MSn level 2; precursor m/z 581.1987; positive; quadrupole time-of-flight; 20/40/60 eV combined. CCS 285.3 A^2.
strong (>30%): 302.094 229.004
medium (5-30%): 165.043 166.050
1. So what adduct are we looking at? [2M+Na]+
2. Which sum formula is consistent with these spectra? C13H17N3O2S
3. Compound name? diethyl[(quinolin-8-yl)sulfamoyl]amine
4. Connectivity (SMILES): N(CC)(CC)S(=O)(=O)Nc1cccc2cccnc12
